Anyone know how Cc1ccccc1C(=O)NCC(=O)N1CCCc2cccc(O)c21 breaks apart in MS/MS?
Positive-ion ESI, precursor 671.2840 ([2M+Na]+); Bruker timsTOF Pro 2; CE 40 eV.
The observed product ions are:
Ion m/z = 234.044; 347.137
Abundance = 9; 100
annotation = -; C19H20N2NaO3+
CCS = 253.7
